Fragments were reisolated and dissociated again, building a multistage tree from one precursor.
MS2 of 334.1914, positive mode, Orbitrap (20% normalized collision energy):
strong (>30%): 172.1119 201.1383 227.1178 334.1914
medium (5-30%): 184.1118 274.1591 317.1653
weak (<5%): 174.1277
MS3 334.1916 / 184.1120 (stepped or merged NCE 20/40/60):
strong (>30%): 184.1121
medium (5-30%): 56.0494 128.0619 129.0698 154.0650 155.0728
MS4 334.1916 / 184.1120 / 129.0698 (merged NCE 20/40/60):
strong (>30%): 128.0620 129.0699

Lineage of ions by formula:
C21H24N3O+, minus C8H10N2O gives C13H14N+, minus C3H5N gives C10H9+
1. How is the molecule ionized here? [M+H]+
2. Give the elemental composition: C21H23N3O
3. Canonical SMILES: c12cn(CC)c3cccc(c13)CN(C(=O)NCc1ccccc1)CC2
